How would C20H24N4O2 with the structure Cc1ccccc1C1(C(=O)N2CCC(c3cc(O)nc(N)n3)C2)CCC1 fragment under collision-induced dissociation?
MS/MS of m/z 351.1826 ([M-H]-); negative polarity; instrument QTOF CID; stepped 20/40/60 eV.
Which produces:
<ions>
<ion mz="119.0612" intensity="5" assignment="C7H7N2-"/>
<ion mz="143.0489" intensity="3" assignment="C10H7O-"/>
<ion mz="160.0523" intensity="4" assignment="C8H6N3O-"/>
<ion mz="162.0688" intensity="3" assignment="C8H8N3O-"/>
<ion mz="262.0974" intensity="2"/>
<ion mz="281.1303" intensity="23"/>
<ion mz="282.1238" intensity="4" assignment="C16H16N3O2-"/>
<ion mz="306.1269" intensity="3" assignment="C18H16N3O2-"/>
<ion mz="309.1635" intensity="2"/>
<ion mz="323.1517" intensity="65" assignment="C18H19N4O2-"/>
<ion mz="351.1830" intensity="100" assignment="C20H23N4O2-"/>
</ions>
CCS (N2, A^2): 212.3
